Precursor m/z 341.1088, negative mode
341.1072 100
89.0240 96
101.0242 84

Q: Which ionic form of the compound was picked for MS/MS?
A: [M-H]-
Q: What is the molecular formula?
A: C12H22O11
Q: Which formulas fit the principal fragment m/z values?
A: 101.0242 C4H5O3-; 89.0240 C3H5O3-
Q: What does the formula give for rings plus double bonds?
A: 2
Q: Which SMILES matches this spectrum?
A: OCC1OC(OCC2OC(O)C(O)C(O)C2O)C(O)C(O)C1O
Q: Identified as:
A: melibiose
Q: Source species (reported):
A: Escherichia coli, Homo sapiens, Gentiana lutea, Acanthophyllum gypsophiloides and others
Q: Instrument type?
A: Orbitrap ID-X
Q: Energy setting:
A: 20% (normalized)
